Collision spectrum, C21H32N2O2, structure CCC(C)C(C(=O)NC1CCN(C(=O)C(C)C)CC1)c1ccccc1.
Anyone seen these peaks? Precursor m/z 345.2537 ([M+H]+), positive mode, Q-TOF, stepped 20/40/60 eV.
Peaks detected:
big peaks (above 30% of base peak): 171.150 [C9H19N2O+], 91.055 [C7H7+], 105.071, 345.255 [C21H33N2O2+]
mid-size peaks (5-30%): 147.118 [C11H15+], 84.082 [C5H10N+], 275.213 [C17H27N2O+], 154.124 [C9H16NO+]
small peaks (below 5%): 101.108 [C5H13N2+], 103.055 [C8H7+], 79.056 [C6H7+]
